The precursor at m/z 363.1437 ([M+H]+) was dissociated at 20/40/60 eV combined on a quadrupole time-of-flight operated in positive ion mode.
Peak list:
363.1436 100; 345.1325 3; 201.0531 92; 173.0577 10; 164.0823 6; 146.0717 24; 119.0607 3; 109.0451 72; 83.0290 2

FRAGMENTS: 201.0531 C10H8F3O+; 173.0577 C9H8F3+; 146.0717 C8H8N3+
FORMULA: C18H17F3N4O
SMILES: Cc1[nH]c2ncnc(NC(=O)c3ccc(CCC(F)(F)F)cc3)c2c1C
NAME: N-{5,6-dimethyl-7H-pyrrolo[2,3-d]pyrimidin-4-yl}-4-(3,3,3-trifluoropropyl)benzamide
